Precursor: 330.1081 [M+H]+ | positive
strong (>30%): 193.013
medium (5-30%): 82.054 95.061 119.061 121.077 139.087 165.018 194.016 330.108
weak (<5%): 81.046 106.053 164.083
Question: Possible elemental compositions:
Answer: C9H18ClF2N7S (+2.2 ppm), C17H16FN3OS (+3.1 ppm), C17H11N7O (-5.1 ppm); 62 CHNOPSFCl formulas within 10 ppm
Question: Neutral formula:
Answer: C17H16FN3OS
Question: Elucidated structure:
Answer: Cc1c(C(=O)NC2CCc3nccn3C2)sc2cccc(F)c12
Question: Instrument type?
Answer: Bruker timsTOF Pro 2
Question: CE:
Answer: 40 eV
Question: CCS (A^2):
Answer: 178.4
